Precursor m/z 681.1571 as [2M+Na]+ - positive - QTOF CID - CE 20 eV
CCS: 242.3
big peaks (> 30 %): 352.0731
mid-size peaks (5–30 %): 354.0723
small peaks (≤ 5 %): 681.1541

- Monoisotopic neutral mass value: 329.0834
- So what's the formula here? C16H15N3O3S
- What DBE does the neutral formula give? 11
